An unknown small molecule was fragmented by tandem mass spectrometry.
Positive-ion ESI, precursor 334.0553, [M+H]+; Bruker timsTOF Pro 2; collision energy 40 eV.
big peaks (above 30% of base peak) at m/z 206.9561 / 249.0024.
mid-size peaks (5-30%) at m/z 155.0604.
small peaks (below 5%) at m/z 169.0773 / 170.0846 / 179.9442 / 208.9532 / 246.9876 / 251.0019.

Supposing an [M+H]+ ion, M works out to 334.0553 - 1.0073 = 333.0480 Da.
The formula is C15H16BrN3O (+1.0 ppm, RDBE 9).
Product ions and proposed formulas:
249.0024 C11H10BrN2+, loss of C4H7NO
206.9561 C8H4BrN2+, loss of C7H13NO
169.0773 C11H9N2+, loss of C4H8BrNO
155.0604 C10H7N2+, loss of C5H10BrNO
Confirmed: N#Cc1ccc(N2CCCC2C(=O)NC2CC2)c(Br)c1 (C15H16BrN3O).
